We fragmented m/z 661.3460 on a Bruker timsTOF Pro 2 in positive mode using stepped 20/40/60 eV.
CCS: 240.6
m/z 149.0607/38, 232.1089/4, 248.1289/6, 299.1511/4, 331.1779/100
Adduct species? [2M+H]+
What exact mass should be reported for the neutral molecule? 330.1692
Which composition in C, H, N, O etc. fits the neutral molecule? C17H22N4O3
Exercise: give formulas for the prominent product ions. 331.1779 C17H23N4O3+; 299.1511 C16H19N4O2+; 248.1289 C14H18NO3+; 149.0607 C9H9O2+
Proposed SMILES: COCc1cccc(C(=O)N2CC(OC)CC2c2nncn2C)c1
